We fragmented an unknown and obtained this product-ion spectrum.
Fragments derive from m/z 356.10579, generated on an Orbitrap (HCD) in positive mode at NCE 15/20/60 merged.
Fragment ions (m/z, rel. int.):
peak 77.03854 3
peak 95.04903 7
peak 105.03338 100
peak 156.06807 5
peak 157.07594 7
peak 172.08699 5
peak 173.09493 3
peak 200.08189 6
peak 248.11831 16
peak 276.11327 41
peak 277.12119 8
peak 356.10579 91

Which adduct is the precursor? [M+H]+
Precursor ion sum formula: C18H18N3O3S+
Which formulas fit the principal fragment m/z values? 276.11327 C17H14N3O+; 248.11831 C16H14N3+; 105.03338 C7H5O+
Product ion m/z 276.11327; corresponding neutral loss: CH4O2S
Identify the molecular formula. C18H17N3O3S
DBE: 12
Please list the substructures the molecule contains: amide; sulfone; benzene ring; imidazole
Can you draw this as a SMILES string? Cn1ccnc1-c1cccc(NC(=O)c2ccc(S(C)(=O)=O)cc2)c1
